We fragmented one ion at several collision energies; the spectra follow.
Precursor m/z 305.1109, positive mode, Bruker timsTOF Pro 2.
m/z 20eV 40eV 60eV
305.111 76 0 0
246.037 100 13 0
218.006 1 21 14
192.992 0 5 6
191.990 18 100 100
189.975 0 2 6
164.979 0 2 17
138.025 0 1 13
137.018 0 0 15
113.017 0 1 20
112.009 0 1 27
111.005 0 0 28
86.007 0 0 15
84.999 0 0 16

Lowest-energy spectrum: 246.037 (C8H12N3O2S2+) on top. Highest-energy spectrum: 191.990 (C4H6N3O2S2+) on top.
- Selected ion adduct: [M+H]+
- Product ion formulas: 246.037 C8H12N3O2S2+; 218.006 C6H8N3O2S2+; 191.990 C4H6N3O2S2+; 164.979 C3H5N2O2S2+; 138.025 C6H6N2S+; 137.018 C6H5N2S+; 113.017 C4H5N2S+; 112.009 C4H4N2S+
- What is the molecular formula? C11H20N4O2S2
- Structure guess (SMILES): CC(C)NC1CCN(c2ncc(S(N)(=O)=O)s2)CC1
